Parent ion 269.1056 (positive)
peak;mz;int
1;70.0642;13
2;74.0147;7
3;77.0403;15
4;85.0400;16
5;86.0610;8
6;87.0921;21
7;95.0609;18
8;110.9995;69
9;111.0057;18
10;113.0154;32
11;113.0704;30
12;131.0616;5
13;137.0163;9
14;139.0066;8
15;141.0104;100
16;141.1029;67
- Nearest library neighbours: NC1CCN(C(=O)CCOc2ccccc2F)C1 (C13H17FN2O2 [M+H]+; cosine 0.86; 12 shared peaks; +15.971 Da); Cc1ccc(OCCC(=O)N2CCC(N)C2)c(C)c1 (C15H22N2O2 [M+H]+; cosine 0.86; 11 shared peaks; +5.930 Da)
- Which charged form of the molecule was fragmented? [M+H]+
- Neutral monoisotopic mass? 268.0979
- Determine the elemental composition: C13H17ClN2O2
- Do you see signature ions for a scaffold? 77.0403 = phenyl; 70.0642 = pyrrolinium (proline/pyrrolidine immonium)
- Substructures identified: amide, primary amine, benzene ring, pyrrolidine, aryl chloride
- Putative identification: 1-[(3R)-3-aminopyrrolidin-1-yl]-3-(3-chlorophenoxy)propan-1-one
- Connectivity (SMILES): NC1CCN(C(=O)CCOc2cccc(Cl)c2)C1
- Instrument: Bruker timsTOF Pro 2
- CE: 40 eV
- CCS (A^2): 164.7
